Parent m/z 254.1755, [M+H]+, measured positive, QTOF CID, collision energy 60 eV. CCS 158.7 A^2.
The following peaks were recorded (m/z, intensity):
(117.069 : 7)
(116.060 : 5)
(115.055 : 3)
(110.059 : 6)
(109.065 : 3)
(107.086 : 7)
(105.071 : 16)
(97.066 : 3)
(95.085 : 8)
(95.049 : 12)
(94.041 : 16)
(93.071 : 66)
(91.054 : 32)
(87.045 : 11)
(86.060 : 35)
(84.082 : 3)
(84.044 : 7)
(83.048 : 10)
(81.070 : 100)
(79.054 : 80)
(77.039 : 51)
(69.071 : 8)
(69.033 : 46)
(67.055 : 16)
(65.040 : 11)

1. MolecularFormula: C14H23NO3
2. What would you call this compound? 4-{[2,2-dimethyl-3-(2-methylprop-1-en-1-yl)cyclopropyl]formamido}butanoic acid
3. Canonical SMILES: CC(C)=CC1C(C(=O)NCCCC(=O)O)C1(C)C
